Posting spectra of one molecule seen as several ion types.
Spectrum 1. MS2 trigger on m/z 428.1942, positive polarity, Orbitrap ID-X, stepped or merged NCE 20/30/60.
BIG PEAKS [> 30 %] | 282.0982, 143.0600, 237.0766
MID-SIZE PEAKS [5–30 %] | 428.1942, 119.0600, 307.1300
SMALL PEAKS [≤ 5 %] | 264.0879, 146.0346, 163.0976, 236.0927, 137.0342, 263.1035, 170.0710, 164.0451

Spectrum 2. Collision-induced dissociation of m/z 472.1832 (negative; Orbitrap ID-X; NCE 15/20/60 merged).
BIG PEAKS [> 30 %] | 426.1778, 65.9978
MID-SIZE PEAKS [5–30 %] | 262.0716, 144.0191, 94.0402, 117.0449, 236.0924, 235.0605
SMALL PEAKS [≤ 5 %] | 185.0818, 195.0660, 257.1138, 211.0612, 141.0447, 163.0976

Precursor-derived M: 427.1869 from 428.1942 as [M+H]+; 427.1850 from 472.1832 as [M+HCOO]-.
{"formula": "C22H21N9O", "fragments": "from the [M+HCOO]- precursor, 426.1778 C22H20N9O-; 262.0716 C14H8N5O-; 236.0924 C13H10N5-; 117.0449 C7H5N2-; 94.0402 C4H4N3-", "smiles": "O=C(c1cn(-c2cc(Nc3ccccc3)ncn2)cn1)N1CCN(c2ncccn2)CC1", "name": "N-PHENYL-6-{4-[4-(PYRIMIDIN-2-YL)PIPERAZINE-1-CARBONYL]-1H-IMIDAZOL-1-YL}PYRIMIDIN-4-AMINE"}
